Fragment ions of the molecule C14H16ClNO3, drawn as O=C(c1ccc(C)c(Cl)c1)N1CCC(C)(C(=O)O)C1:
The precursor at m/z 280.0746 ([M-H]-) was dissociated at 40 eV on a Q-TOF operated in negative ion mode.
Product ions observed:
110.060 ... 10%
125.016 ... 100%
150.012 ... 8%
168.023 ... 41%
236.085 ... 68%
250.067 ... 7%
Collision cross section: 235.0
